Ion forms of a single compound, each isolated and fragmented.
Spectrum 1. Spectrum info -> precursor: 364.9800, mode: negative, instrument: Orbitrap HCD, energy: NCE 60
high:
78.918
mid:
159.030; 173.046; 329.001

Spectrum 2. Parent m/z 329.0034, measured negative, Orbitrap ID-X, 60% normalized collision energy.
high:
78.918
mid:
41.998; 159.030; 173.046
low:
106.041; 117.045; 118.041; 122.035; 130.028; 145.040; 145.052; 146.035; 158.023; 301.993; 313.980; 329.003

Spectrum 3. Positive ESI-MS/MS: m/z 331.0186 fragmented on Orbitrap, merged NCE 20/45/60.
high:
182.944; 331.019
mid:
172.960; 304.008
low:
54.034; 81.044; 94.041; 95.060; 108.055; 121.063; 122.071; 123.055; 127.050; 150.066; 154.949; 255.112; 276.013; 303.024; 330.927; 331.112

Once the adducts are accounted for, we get 330.0106 from 364.9800 as [M+Cl]-; 330.0107 from 329.0034 as [M-H]-; 330.0113 from 331.0186 as [M+H]+.
Question: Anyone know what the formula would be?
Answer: C14H11BrN4O
Question: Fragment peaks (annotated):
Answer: from the [M-H]- precursor, 173.046 C8H5N4O-, 159.030 C7H3N4O-, 78.918 Br-, 41.998 CNO-
Question: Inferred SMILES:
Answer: Cc1cc2ncc(NC(=O)c3cccc(Br)c3)cn2n1
